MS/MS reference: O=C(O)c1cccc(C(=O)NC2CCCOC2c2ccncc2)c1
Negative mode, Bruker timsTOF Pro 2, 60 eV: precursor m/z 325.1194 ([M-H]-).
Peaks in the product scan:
strong (>30%): 78.0355
medium (5-30%): 92.0483 92.0508 118.0304
weak (<5%): 117.0451 146.0603
Ion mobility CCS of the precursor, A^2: 186.8
